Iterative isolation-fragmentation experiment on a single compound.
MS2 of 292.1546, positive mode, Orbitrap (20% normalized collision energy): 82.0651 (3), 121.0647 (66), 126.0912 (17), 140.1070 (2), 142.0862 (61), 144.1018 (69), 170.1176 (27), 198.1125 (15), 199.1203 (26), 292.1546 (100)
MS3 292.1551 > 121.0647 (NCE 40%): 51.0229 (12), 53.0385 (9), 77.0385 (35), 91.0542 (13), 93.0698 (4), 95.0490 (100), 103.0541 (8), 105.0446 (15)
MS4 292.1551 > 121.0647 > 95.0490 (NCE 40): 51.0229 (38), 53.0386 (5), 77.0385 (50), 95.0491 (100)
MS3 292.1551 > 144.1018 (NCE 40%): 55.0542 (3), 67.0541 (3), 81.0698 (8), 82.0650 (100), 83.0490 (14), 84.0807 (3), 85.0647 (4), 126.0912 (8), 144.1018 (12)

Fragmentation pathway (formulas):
C16H22NO4+ -(C8H13NO3)-> C8H9O+ -(C2H2)-> C6H7O+
C16H22NO4+ -(C9H8O2)-> C7H14NO2+
1. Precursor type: [M+H]+
2. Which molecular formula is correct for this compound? C16H21NO4
3. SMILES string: CC(Oc1ccccc1)C(=O)N1CCC(CC(=O)O)CC1
